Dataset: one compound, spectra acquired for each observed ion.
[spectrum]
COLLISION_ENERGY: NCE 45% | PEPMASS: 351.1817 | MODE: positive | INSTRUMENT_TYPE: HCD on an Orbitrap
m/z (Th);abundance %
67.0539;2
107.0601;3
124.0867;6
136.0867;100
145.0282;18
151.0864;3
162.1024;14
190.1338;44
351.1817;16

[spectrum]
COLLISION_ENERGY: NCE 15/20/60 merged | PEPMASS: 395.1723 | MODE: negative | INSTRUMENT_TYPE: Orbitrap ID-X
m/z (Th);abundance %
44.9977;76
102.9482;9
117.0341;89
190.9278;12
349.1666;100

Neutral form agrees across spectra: 350.1744 from 351.1817 as [M+H]+, 350.1741 from 395.1723 as [M+HCOO]-.
1. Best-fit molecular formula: C20H22N4O2
2. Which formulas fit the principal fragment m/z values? from the [M+HCOO]- precursor, 349.1666 C20H21N4O2-; 117.0341 C8H5O-
3. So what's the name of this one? N-[1-(2,6-dimethylpyrimidin-4-yl)piperidin-4-yl]-1-benzofuran-2-carboxamide
4. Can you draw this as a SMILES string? Cc1cc(N2CCC(NC(=O)c3cc4ccccc4o3)CC2)nc(C)n1
